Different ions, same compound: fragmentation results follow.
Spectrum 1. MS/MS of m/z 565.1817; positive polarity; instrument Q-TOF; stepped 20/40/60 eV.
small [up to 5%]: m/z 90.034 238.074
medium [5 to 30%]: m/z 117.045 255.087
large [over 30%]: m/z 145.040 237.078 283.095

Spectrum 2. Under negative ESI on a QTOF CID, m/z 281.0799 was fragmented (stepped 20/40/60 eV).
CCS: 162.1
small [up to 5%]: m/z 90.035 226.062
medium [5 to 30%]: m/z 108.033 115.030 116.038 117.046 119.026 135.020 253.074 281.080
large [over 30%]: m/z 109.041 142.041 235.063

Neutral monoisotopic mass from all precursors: 282.0872 from 565.1817 as [2M+H]+, 282.0872 from 281.0799 as [M-H]-.
1. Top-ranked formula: C13H10N6O2
2. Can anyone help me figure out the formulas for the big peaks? from the [2M+H]+ precursor, 283.095 C13H11N6O2+, 90.034 C6H4N+
3. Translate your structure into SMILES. O=C(Nc1cnccc1O)c1cccc(-n2cnnn2)c1
